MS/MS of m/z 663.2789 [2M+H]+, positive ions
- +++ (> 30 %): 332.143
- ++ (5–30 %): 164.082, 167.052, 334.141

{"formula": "C17H21N3O2S", "fragments": "332.143 C17H22N3O2S+; 164.082 C8H10N3O+", "rdbe": "9", "smiles": "Cn1nc2c(cc1=O)CN(C(=O)c1ccc(C(C)(C)C)s1)CC2", "instrument": "Bruker timsTOF Pro 2", "collision_energy": "stepped 20/40/60 eV", "ccs": "258.4"}
